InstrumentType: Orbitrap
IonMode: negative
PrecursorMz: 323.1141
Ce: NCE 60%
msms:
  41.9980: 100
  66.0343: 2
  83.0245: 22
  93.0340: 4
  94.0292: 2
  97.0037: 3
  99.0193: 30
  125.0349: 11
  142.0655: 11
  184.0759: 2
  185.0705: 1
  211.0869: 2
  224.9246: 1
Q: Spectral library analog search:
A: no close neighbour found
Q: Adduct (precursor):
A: [M-H]-
Q: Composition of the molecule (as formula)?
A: C17H16N4O3
Q: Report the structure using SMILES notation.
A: O=C(c1ccc(-n2cccc2)cc1)N1CC(N2C(=O)CNC2=O)C1
